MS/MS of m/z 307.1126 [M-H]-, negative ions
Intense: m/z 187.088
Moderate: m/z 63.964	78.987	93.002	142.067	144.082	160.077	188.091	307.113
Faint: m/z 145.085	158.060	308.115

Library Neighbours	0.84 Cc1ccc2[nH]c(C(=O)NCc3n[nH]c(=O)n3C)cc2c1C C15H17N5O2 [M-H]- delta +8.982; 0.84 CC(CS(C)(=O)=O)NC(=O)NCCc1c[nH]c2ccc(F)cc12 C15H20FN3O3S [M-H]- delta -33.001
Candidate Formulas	C15H17F5O (-0.3 ppm), C15H20N2O3S (+1.3 ppm), C18H16F4 (+3.5 ppm); 42 CHNOPSFCl formulas within 10 ppm
Formula	C15H20N2O3S
Fragments	187.088 C11H11N2O-, 144.082 C10H10N-, 142.067 C10H8N-, 93.002 C2H5O2S-, 63.964 O2S-
Smiles	CCS(=O)(=O)CCNC(=O)Cc1c[nH]c2cc(C)ccc12
Name	N-[2-(ethanesulfonyl)ethyl]-2-(6-methyl-1H-indol-3-yl)acetamide
Instrument	Bruker timsTOF Pro 2
Collision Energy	stepped 20/40/60 eV
Ccs	165.7
